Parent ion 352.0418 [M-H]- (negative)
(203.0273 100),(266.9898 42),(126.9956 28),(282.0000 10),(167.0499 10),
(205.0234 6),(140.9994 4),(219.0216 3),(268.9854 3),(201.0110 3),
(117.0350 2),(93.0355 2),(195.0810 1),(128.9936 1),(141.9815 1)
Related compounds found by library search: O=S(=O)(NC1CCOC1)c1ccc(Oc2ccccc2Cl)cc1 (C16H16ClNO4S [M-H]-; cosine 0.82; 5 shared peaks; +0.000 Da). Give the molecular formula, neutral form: C16H16ClNO4S. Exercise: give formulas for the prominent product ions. 282.0000 C12H9ClNO3S-; 266.9898 C12H8ClO3S-; 203.0273 C12H8ClO-; 167.0499 C12H7O-; 126.9956 C6H4ClO-. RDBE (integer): 9. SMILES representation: O=S(=O)(NC1(CO)CC1)c1ccc(Oc2ccccc2)c(Cl)c1. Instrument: Bruker timsTOF Pro 2. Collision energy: 40 eV. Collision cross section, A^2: 181.5.
